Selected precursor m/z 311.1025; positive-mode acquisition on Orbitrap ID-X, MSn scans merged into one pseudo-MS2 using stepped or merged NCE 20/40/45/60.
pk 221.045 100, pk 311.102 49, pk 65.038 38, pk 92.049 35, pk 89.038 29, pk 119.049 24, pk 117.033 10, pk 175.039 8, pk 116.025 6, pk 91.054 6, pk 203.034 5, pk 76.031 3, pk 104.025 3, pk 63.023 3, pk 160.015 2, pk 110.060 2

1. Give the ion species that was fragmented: [M+H]+
2. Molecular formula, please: C17H14N2O4
3. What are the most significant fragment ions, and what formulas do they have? 119.049 C8H7O+, 117.033 C8H5O+, 92.049 C6H6N+
4. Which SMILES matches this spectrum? COc1cccc2cc(C(=O)NCc3cccnc3)c(=O)oc12
